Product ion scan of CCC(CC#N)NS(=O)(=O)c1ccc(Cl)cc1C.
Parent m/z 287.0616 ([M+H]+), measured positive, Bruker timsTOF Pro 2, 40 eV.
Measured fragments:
89.0391(17),
98.9990(12),
125.0159(100)
Ion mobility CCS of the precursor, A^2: 223.9
